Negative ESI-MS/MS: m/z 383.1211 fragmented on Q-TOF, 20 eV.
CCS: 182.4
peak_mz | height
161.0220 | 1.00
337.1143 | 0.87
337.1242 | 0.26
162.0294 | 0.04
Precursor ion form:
[M+HCOO]-
Deduce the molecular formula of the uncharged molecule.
C17H17F3N2O2
Can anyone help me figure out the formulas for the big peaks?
337.1143 C17H16F3N2O2-; 162.0294 C7H5F3O-; 161.0220 C7H4F3O-
Structure, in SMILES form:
CC(Oc1ccccc1C(F)(F)F)C(=O)NC(C)c1cccnc1
